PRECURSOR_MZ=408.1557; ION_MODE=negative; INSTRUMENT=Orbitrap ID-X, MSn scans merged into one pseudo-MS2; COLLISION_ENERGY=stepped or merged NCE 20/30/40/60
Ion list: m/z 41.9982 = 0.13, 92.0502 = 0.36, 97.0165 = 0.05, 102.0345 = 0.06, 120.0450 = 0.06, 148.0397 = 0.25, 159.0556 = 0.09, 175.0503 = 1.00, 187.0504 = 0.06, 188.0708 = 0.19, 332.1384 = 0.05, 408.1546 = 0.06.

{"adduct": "[M-H]-", "formula": "C22H23N3O5", "precursor_ion": "C22H22N3O5-", "class": "Carboxylic acids and derivatives / Amino acids, peptides, and analogues", "groups": "ester, amide, lactam, methoxy, benzene ring", "smiles": "COC(=O)C(Cc1ccccc1)NC(=O)CCC1NC(=O)c2ccccc2NC1=O"}
